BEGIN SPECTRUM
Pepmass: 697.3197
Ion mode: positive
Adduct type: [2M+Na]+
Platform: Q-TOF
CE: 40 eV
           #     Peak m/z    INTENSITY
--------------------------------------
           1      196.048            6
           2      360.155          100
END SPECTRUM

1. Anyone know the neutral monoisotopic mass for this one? 337.1651
2. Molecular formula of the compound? C17H19N7O
3. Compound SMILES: O=C(NCc1cn2ccccc2n1)N1CCN(c2ncccn2)CC1
